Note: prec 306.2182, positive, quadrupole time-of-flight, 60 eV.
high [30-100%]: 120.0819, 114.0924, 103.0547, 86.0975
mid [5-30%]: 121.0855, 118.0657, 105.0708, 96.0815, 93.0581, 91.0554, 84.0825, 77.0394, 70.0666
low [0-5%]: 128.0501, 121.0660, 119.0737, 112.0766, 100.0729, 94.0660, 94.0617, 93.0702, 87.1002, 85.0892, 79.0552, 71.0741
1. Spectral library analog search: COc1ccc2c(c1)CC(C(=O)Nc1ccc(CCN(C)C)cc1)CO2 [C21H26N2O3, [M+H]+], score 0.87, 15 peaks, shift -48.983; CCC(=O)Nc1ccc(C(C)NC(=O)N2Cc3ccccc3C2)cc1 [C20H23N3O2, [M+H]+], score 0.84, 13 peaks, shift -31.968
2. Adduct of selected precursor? [M+H]+
3. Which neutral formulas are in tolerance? C17H27N3O2 (+2.0 ppm), C15H32NO3P (-3.5 ppm), C16H32ClNO2 (-4.0 ppm), C10H24FN9O (+7.0 ppm), C12H25F2N7 (-9.9 ppm); 10 CHNOPSFCl formulas within 10 ppm
4. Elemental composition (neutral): C17H27N3O2
5. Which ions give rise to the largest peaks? 120.0819 C8H10N+; 114.0924 C6H12NO+; 103.0547 C8H7+; 86.0975 C5H12N+; 77.0394 C6H5+
6. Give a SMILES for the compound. CC1CN(C)CC(C(=O)Nc2ccc(CCN(C)C)cc2)O1
7. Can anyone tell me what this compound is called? N-{4-[2-(dimethylamino)ethyl]phenyl}-4,6-dimethylmorpholine-2-carboxamide
